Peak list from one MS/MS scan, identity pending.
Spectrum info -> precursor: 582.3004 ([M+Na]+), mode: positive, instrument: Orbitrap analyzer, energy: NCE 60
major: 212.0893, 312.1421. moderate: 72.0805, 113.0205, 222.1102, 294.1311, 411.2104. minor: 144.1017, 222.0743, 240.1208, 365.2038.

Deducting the [M+Na]+ adduct from the precursor gives 582.3004 - 22.9892 = 559.3112 Da.
Elemental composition C26H45N3O10 (+1.2 ppm, RDBE 6), picked from 103 formulas within 5 ppm.
Can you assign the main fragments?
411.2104 C18H32N2NaO7+, loss of C8H13NO3
365.2038 C17H30N2NaO5+, loss of C9H15NO5
294.1311 C13H21NNaO5+, loss of C13H24N2O5
240.1208 C10H19NNaO4+, loss of C16H26N2O6
222.1102 C10H17NNaO3+, loss of C16H28N2O7
212.0893 C8H15NNaO4+, loss of C18H30N2O6
72.0805 C4H10N+, loss of C22H35N2NaO10; valine immonium
Compound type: Organic acids and derivatives > Peptidomimetics > Depsipeptides
Match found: C26H45N3O10 / CC(O)C(=O)NC(C(=O)OC(C(=O)NC(C(=O)OC(C)C(=O)NC(C(=O)O)C(C)C)C(C)C)C(C)C)C(C)C
